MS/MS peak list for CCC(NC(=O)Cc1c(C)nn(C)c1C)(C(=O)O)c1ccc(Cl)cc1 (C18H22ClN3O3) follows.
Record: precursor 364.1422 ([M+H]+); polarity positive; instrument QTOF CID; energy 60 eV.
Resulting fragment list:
{"mzs": [168.1131,151.0871,125.0158,123.0922,113.0152,109.0770,82.0654,77.0390], "intensities": [5,3,7,100,2,3,11,3], "assignment": ["C8H14N3O+","C8H11N2O+","C7H6Cl+","C7H11N2+","C6H6Cl+","C6H9N2+","","C6H5+"]}
